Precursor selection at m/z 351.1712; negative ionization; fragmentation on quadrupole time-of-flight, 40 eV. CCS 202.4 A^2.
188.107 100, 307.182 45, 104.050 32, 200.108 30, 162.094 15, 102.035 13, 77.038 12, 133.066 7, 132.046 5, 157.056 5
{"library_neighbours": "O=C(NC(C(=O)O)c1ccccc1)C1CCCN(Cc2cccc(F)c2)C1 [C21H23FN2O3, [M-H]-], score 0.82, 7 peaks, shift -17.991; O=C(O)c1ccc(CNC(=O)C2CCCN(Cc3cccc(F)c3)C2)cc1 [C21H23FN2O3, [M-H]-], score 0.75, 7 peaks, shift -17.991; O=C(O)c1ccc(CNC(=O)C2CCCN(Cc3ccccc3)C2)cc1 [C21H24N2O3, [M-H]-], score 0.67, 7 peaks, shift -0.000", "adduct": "[M-H]-", "formula": "C21H24N2O3", "fragments": "307.182 C20H23N2O-, 200.108 C13H14NO-, 188.107 C12H14NO-, 162.094 C10H12NO-, 104.050 C7H6N-", "groups": "carboxylic acid, amide, tertiary amine, benzene ring, piperidine", "name": "(2S)-2-[(1-benzylpiperidin-3-yl)formamido]-2-phenylacetic acid", "smiles": "O=C(NC(C(=O)O)c1ccccc1)C1CCCN(Cc2ccccc2)C1"}
